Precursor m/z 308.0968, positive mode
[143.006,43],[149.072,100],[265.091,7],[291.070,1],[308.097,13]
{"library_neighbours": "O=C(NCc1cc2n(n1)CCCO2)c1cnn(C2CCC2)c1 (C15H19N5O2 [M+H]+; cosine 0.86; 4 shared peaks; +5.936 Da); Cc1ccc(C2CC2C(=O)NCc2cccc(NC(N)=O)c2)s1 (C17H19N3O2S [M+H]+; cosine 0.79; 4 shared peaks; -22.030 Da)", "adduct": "[M+H]+", "candidate_formulas": "C15H15ClFN3O (+2.5 ppm), C9H16F3NO7 (+5.3 ppm), C10H15ClF5N3 (+6.7 ppm); 47 CHNOPSFCl formulas within 10 ppm", "formula": "C15H15ClFN3O", "groups": "amide; benzene ring; pyrazole; aryl fluoride; aryl chloride", "smiles": "Cn1nc(C(=O)NCc2ccc(F)c(Cl)c2)cc1C1CC1", "instrument": "Bruker timsTOF Pro 2", "collision_energy": "20 eV", "ccs": "175.9"}
